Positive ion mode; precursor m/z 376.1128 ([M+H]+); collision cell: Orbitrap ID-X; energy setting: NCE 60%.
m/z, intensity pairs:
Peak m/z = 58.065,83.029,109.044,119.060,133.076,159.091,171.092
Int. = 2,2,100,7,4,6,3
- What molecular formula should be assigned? C18H18FN3O3S
- Top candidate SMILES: O=C(CN1c2ccccc2N(C2CC2)S1(=O)=O)NCc1ccc(F)cc1
